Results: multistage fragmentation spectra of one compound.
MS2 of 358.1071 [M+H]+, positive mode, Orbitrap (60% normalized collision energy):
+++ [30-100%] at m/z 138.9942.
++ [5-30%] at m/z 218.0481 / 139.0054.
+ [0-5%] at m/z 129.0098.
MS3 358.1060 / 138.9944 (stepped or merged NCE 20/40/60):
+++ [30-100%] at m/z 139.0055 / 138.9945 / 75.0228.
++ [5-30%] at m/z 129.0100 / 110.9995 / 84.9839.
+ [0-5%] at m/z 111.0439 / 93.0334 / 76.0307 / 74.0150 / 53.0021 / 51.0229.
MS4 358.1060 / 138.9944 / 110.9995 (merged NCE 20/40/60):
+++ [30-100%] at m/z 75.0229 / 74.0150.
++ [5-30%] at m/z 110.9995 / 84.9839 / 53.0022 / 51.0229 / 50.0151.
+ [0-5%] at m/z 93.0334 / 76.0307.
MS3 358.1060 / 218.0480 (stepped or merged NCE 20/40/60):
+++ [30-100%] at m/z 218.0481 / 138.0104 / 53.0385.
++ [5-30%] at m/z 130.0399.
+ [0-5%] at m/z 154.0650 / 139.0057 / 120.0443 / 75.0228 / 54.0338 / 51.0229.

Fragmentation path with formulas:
C17H17ClN5O2+, minus C10H13N5O gives C7H4ClO+, minus CO gives C6H4Cl+
C17H17ClN5O2+, minus C6H8N2O2 gives C11H9ClN3+
{"formula": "C17H16ClN5O2", "smiles": "Cc1cc(NC(=O)c2ccccc2Cl)n(-c2nc(=O)c(C)c(C)[nH]2)n1"}
